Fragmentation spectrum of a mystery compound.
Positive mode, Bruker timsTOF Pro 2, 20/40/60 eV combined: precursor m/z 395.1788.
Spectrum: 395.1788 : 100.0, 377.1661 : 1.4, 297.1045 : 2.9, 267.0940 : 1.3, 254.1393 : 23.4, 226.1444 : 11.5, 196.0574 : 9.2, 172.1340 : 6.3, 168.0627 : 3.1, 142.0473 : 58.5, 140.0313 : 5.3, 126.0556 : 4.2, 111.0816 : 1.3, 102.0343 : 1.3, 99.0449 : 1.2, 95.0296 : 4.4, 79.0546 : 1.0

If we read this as [M+H]+, the neutral should be 395.1788 - 1.0073 = 394.1715 Da.
110 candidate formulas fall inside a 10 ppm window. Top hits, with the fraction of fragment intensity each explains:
C15H22N8O5 +0.5 ppm, 97%
C13H24F2N8O2S +1.1 ppm, 97%
C20H24F2N2O4 +2.8 ppm, 100%
In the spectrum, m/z 95.0296 is attributed to C6H4F+ from C20H24F2N2O4, which C15H22N8O5 cannot reproduce.
Going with C20H24F2N2O4 here - most fragments fit it, +2.8 ppm off, RDBE 9.
Working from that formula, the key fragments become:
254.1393 C13H20NO4+, loss of C7H5F2N
196.0574 C10H8F2NO+, loss of C10H17NO3
172.1340 C9H18NO2+, loss of C11H7F2NO2
168.0627 C9H8F2N+, loss of C11H17NO4
142.0473 C7H6F2N+, loss of C13H19NO4
140.0313 C7H4F2N+, loss of C13H21NO4
95.0296 C6H4F+, loss of C14H21FN2O4
Proposed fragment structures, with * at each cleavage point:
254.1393 *C(=O)CC(*)C(=O)N1CCOCC2(CCOCC2)C1
196.0574 *C1CC(=O)N(c2c(F)cccc2F)C1
172.1340 *N1CCOCC2(CCOCC2)C1
142.0473 *CN(*)c1c(F)cccc1F
The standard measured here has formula C20H24F2N2O4 and structure O=C(C1CC(=O)N(c2c(F)cccc2F)C1)N1CCOCC2(CCOCC2)C1.
